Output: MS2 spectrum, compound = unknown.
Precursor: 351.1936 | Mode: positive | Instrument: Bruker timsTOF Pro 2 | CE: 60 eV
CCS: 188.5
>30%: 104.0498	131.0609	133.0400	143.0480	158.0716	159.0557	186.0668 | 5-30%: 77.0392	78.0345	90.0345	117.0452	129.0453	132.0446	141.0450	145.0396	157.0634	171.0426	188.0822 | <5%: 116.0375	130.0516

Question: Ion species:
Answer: [M+H]+
Question: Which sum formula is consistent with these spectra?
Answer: C19H22N6O
Question: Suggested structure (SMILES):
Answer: Cn1cc(-c2ncccc2C(=O)N2CCC(c3ccnn3C)CC2)cn1
